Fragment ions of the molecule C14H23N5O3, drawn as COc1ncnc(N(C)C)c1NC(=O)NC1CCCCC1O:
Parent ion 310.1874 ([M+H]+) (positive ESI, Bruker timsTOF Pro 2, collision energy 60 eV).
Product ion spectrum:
strong (>30%): 125.0590 139.0618 151.0622 154.0853
medium (5-30%): 79.0546 81.0700 94.0400 96.0561 97.0634 126.0664 151.0380 180.0648
